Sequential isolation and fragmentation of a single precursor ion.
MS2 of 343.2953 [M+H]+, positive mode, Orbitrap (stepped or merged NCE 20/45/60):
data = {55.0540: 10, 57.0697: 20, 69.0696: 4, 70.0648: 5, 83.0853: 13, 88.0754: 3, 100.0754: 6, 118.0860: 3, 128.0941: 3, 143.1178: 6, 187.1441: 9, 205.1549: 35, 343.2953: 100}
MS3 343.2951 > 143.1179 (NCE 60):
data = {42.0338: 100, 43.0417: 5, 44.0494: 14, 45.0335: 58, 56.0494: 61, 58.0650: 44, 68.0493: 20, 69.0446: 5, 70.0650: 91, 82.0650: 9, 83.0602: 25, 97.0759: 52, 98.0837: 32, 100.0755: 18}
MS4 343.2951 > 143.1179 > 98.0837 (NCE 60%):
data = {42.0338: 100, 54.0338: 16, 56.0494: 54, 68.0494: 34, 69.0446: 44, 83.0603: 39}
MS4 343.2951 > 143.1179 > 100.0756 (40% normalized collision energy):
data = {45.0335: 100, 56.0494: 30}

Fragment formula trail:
C19H39N2O3+ -(C12H24O2)-> C7H15N2O+ -(C2H5O)-> C5H10N2+
C19H39N2O3+ -(C12H24O2)-> C7H15N2O+ -(C2H5N)-> C5H10NO+
Chemical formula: C19H38N2O3
Can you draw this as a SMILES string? CC(C)(C)C1CCC(OCC(O)CN2CCN(CCO)CC2)CC1
